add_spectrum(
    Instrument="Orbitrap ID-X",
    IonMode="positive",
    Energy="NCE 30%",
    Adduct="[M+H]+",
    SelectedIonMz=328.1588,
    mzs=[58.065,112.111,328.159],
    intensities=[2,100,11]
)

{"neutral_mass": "327.1518", "precursor_ion": "C17H22N5S+", "fragments": "112.111 C7H14N+", "formula": "C17H21N5S", "rdbe": "10", "groups": "tertiary amine, benzene ring", "smiles": "c1ccc(-c2nnc3sc(CCN4CCCCCC4)nn23)cc1"}
